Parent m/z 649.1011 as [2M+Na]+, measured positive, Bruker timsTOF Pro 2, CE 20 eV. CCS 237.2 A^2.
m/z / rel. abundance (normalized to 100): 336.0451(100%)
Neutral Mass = 313.0555
Formula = C12H15N3O3S2
